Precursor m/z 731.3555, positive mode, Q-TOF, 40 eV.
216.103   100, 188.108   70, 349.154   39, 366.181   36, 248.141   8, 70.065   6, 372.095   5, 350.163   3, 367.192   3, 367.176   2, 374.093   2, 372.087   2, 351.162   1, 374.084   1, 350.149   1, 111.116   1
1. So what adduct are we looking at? [2M+H]+
2. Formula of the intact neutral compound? C21H23N3O3
3. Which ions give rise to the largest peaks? 366.181 C21H24N3O3+; 349.154 C21H21N2O3+; 248.141 C13H18N3O2+; 216.103 C13H14NO2+; 188.108 C12H14NO+
4. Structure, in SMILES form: NC(=O)c1ccc(CNC(=O)C2CCCN2C(=O)Cc2ccccc2)cc1
